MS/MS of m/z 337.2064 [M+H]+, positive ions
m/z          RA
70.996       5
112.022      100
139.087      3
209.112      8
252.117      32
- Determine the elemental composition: C17H28N4OS
- Fragment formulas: 252.117 C12H18N3OS+, 209.112 C11H17N2S+, 112.022 C5H6NS+
- Translate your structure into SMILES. CC(C)=CCNC(=O)NCC1CCN(Cc2csc(C)n2)CC1
- MS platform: Bruker timsTOF Pro 2
- Collision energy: 40 eV
- Collision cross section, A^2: 185.8
